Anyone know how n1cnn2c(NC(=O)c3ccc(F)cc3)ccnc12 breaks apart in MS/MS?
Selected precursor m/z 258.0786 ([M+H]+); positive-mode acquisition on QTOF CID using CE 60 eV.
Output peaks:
95.030 100 C6H4F+
75.023 29 C6H3+
123.025 13 C7H4FO+
74.015 12
123.036 3
Collision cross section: 155.4
